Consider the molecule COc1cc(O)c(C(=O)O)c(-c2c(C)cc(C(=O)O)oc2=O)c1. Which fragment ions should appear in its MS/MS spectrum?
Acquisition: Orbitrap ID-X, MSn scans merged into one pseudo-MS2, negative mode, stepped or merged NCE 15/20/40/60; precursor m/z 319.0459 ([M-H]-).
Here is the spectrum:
- large (above 30% of base peak): 188.0476 203.0708 247.0601
- medium (5-30%): 129.0345 159.0451 173.0243 187.0760 231.0654
